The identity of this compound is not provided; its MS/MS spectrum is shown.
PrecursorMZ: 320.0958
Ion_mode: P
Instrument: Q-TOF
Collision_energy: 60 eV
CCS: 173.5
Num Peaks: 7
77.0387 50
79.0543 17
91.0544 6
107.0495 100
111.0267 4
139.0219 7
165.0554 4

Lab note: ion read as [M+H]+, so M = 320.0958 - 1.0073 = 319.0885 Da.
Of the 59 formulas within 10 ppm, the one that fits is C16H17NO4S (+2.2 ppm, RDBE 9).
Diagnostic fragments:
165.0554 C9H9O3+, loss of C7H9NOS
139.0219 C7H7OS+, loss of C9H11NO3
111.0267 C6H7S+, loss of C10H11NO4
107.0495 C7H7O+, loss of C9H11NO3S
91.0544 C7H7+, loss of C9H11NO4S; benzyl/tropylium
79.0543 C6H7+, loss of C10H11NO4S
77.0387 C6H5+, loss of C10H13NO4S; phenyl
Candidate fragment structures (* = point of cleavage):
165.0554 *Cc1cccc(OCC(=O)O)c1
139.0219 *C(=O)c1csc(C)c1C
111.0267 *c1csc(C)c1C
91.0544 *Cc1cccc(*)c1
Hence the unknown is Cc1scc(C(=O)NCc2cccc(OCC(=O)O)c2)c1C, corresponding to C16H17NO4S.
